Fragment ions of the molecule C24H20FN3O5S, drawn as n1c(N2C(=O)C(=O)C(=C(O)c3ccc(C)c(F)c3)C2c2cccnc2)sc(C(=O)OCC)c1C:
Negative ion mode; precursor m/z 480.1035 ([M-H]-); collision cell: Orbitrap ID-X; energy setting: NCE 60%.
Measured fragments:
109.045=5.2
133.045=7.4
138.996=2.5
161.040=3.4
177.035=100.0
210.071=5.0
212.087=9.4
240.082=8.7
